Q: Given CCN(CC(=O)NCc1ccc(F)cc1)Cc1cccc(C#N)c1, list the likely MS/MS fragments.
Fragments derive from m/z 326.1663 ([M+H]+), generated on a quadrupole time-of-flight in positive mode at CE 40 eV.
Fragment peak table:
{"masses": [89.0393, 109.0453, 116.0497, 173.1080], "heights": [0.04, 0.09, 1.00, 0.26]}
Ion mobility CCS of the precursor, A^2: 180.5
